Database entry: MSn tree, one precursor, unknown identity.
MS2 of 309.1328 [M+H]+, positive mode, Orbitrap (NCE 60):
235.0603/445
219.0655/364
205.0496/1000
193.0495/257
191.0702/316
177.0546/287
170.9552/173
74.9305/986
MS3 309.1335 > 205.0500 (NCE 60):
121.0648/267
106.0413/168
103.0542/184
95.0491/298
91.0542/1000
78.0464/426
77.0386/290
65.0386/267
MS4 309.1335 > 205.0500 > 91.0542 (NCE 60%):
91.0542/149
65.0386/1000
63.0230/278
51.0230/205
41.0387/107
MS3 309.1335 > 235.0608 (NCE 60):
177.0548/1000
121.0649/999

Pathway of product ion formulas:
C16H21O6+ -(C5H12O2)-> C11H9O4+
C16H21O6+ -(C4H10O)-> C12H11O5+
1. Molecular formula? C16H20O6
2. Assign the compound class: Phenylpropanoids and polyketides / Coumarins and derivatives
3. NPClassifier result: Shikimates and Phenylpropanoids; Coumarins; Simple coumarins
4. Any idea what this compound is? Toddalolactone
5. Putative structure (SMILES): COc1cc2oc(=O)ccc2c(OC)c1CC(O)C(C)(C)O
6. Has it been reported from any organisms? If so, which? Toddalia asiatica
